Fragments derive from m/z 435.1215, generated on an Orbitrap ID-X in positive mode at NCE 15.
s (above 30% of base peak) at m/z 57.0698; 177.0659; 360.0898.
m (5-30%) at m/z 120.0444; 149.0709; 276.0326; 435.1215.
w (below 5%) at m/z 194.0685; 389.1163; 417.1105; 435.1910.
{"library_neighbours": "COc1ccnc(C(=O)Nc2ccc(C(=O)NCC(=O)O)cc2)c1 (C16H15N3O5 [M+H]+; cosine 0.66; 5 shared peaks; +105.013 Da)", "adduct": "[M+H]+", "formula": "C20H22N2O7S", "fragments": "417.1105 C20H21N2O6S+, 360.0898 C18H18NO5S+, 276.0326 C13H10NO4S+, 194.0685 C9H10N2O3+, 177.0659 C9H9N2O2+, 149.0709 C8H9N2O+, 120.0444 C7H6NO+, 57.0698 C4H9+", "class": "Benzene and substituted derivatives / Benzoic acids and derivatives", "name": "Sivelestat", "smiles": "CC(C)(C)C(=O)Oc1ccc(S(=O)(=O)Nc2ccccc2C(=O)NCC(=O)O)cc1"}
